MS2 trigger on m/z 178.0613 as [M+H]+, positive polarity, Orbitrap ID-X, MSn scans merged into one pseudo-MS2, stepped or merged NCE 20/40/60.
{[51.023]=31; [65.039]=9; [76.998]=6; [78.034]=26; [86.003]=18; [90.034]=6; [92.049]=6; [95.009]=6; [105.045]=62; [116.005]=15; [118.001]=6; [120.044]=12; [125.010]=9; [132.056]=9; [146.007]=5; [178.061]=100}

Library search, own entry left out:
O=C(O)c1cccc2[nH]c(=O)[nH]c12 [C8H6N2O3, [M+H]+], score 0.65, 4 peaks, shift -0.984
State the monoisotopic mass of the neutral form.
177.0538
Neutral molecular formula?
C8H7N3O2
Superclass/class:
Diazanaphthalenes / Benzodiazines
Candidate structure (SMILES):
Nc1cccc2c(=O)[nH][nH]c(=O)c12
Identify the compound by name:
Luminol
